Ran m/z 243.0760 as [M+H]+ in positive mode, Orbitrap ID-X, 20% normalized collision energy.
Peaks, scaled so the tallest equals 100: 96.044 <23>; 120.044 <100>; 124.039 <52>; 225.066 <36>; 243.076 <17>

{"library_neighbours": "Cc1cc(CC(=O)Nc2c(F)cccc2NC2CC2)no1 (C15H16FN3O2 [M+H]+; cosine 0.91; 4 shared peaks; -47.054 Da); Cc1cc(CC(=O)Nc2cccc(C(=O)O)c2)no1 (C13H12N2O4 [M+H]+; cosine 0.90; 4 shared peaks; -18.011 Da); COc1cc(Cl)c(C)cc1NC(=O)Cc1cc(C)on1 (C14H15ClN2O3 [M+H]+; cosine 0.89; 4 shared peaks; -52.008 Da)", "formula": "C13H10N2O3", "fragments": "225.066 C13H9N2O2+; 120.044 C7H6NO+", "name": "4-(pyridine-2-amido)benzoic acid", "smiles": "O=C(O)c1ccc(NC(=O)c2ccccn2)cc1"}
